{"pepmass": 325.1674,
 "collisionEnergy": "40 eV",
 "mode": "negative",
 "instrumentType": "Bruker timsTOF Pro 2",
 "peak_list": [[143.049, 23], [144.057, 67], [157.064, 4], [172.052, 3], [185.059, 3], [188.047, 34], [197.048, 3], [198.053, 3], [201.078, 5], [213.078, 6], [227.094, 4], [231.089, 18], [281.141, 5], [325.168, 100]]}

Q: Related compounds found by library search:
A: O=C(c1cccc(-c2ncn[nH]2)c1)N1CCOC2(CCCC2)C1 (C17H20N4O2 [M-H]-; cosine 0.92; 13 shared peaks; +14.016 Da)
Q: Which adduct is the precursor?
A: [M-H]-
Q: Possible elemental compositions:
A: C18H22N4O2 (+1.2 ppm), C10H26N6O4S (+3.2 ppm), C11H19FN10O (+6.0 ppm), C18H27FO2S (+9.5 ppm), C16H32Cl2O2 (-10.0 ppm); 34 CHNOPSFCl formulas within 10 ppm
Q: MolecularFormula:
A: C18H22N4O2
Q: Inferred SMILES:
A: O=C(c1cccc(-c2ncn[nH]2)c1)N1CCOC2(CCCCC2)C1
Q: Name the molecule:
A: 4-[3-(1H-1,2,4-triazol-5-yl)benzoyl]-1-oxa-4-azaspiro[5.5]undecane
